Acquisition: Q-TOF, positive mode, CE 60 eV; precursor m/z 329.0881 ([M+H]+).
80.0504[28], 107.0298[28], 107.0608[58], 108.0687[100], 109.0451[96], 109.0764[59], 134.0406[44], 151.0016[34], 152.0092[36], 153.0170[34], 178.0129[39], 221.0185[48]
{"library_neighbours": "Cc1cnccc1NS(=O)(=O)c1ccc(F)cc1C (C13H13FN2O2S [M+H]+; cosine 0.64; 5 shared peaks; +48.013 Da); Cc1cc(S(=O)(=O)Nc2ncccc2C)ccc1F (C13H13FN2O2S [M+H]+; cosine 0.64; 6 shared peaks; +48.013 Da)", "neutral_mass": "328.0794", "candidate_formulas": "C16H13FN4OS (+4.3 ppm), C12H19ClF2N2O2S (-4.8 ppm), C7H16F4N4O4S (-6.1 ppm); 82 CHNOPSFCl formulas within 10 ppm", "formula": "C16H13FN4OS", "fragments": "109.0764 C6H9N2+; 109.0451 C7H6F+; 108.0687 C6H8N2+", "smiles": "Cc1cc(C(=O)Nc2nc(-c3cccc(F)c3)cs2)nc(C)n1"}
